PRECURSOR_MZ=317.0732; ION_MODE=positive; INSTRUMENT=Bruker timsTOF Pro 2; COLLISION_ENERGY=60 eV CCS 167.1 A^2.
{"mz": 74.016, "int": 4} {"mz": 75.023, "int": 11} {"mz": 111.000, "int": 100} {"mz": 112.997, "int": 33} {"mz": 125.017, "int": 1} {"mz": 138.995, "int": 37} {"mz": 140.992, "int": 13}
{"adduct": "[M+H]+", "candidate_formulas": "C11H8N8O4 (-2.9 ppm), C13H17ClN2O3S (+3.4 ppm), C16H13FN2O2S (-7.1 ppm), C18H17ClOS (-9.3 ppm); 80 CHNOPSFCl formulas within 10 ppm", "formula": "C13H17ClN2O3S", "smiles": "CNS(=O)(=O)CC1CCCN1C(=O)c1cccc(Cl)c1"}
